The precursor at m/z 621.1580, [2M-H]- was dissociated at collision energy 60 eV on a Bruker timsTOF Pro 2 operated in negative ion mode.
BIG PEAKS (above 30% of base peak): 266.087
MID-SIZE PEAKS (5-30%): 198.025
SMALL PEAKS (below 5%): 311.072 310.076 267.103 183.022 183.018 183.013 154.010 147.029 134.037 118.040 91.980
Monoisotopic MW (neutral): 311.0827. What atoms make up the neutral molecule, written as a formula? C14H17NO5S. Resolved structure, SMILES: O=C(O)C1CCCN(S(=O)(=O)c2cccc3c2OCC3)C1.
